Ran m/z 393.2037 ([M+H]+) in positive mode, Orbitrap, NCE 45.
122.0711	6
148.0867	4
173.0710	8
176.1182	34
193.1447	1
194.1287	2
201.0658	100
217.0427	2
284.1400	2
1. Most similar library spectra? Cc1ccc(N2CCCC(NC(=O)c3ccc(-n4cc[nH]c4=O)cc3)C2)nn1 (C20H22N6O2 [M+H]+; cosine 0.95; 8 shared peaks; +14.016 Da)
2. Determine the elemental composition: C21H24N6O2
3. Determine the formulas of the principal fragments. 201.0658 C11H9N2O2+; 176.1182 C10H14N3+; 173.0710 C10H9N2O+; 148.0867 C8H10N3+; 122.0711 C6H8N3+
4. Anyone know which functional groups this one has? amide; benzene ring; piperidine; imidazole
5. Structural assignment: Cc1ccc(N2CCCC(NC(=O)c3ccc(-n4c(C)c[nH]c4=O)cc3)C2)nn1
